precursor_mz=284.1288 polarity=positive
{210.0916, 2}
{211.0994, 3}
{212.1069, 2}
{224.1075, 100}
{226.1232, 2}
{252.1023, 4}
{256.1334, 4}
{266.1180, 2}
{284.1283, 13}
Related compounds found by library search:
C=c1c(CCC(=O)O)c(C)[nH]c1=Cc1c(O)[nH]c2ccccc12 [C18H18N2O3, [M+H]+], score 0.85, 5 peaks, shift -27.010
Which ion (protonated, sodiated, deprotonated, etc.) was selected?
[M+H]+
Exact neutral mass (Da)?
283.1208
Molecular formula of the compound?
C17H17NO3
Chemical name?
N-[3-(2,3-dihydro-1-benzofuran-5-yl)phenyl]-2-methoxyacetamide
Elucidated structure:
COCC(=O)Nc1cccc(-c2ccc3c(c2)CCO3)c1
Instrument:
Bruker timsTOF Pro 2
Which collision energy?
20 eV
CCS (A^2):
174.4
